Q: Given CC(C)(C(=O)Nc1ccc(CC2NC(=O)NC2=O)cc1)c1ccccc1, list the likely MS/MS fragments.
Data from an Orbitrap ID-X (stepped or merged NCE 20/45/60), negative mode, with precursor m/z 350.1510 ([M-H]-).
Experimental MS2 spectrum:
350.1503 999
307.1446 37
230.0567 259
99.0197 130
98.0118 101
97.0039 33
41.9981 277
